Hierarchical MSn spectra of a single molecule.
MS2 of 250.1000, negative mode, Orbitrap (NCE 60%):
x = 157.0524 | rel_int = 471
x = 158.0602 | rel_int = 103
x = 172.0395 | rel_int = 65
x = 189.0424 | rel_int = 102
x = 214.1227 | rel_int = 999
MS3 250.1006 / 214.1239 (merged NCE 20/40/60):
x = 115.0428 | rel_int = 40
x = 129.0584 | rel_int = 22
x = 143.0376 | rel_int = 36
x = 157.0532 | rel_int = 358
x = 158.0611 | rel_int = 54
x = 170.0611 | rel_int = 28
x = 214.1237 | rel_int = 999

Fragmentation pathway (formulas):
C14H17ClNO-, minus ClH gives C14H16NO-
adduct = [M+Cl]-
formula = C14H17NO
smiles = CCCCCc1cc(=O)c2ccccc2[nH]1
name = 2-Pentyl-1H-quinolin-4-one
